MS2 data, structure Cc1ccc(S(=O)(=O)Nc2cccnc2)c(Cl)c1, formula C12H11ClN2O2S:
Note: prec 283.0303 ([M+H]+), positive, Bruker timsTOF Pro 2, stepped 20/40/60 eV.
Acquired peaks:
67.042 (33), 93.045 (11, C5H5N2+), 94.053 (100, C5H6N2+), 157.088 (3), 283.031 (87, C12H12ClN2O2S+)
Ion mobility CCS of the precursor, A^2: 161.7
